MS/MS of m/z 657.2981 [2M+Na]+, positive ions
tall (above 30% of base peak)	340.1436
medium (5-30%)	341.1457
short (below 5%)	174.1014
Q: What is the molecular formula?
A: C17H20FN3O2
Q: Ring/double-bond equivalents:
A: 9
Q: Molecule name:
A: 2-(3-fluoro-4-methoxyphenyl)-1-{2-[(1H-pyrazol-1-yl)methyl]pyrrolidin-1-yl}ethan-1-one
Q: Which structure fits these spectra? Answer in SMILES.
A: COc1ccc(CC(=O)N2CCCC2Cn2cccn2)cc1F
Q: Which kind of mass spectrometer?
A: Bruker timsTOF Pro 2
Q: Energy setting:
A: 60 eV
Q: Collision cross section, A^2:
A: 236.6
